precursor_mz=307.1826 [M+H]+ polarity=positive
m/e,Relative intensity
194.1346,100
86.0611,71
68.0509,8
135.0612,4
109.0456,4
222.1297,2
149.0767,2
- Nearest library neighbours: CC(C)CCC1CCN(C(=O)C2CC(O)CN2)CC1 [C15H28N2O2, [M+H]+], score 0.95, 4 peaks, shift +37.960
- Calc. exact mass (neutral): 306.1744
- What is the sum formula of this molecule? C17H23FN2O2
- Assigned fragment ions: 194.1346 C12H17FN+, 135.0612 C9H8F+, 109.0456 C7H6F+, 86.0611 C4H8NO+, 68.0509 C4H6N+
- Deduced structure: O=C(C1CC(O)CN1)N1CCC(Cc2cccc(F)c2)CC1
- Instrument: Bruker timsTOF Pro 2
- CE: 40 eV
- Collision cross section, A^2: 179.7
